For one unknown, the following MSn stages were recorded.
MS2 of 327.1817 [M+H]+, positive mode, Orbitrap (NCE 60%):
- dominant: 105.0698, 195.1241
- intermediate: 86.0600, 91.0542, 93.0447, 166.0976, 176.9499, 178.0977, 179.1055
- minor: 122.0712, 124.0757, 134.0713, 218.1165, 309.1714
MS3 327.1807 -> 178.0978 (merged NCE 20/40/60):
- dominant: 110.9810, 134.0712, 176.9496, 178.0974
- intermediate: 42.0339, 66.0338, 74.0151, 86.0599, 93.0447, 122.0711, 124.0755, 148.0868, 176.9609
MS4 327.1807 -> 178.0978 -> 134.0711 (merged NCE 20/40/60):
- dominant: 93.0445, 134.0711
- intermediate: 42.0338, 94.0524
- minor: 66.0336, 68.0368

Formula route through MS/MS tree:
C18H23N4O2+ -(C9H11NO)-> C9H12N3O+ -(C2H4O)-> C7H8N3+
What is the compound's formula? C18H22N4O2. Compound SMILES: O=C(CCc1ccccc1)NCc1nccc(N2CCOCC2)n1.
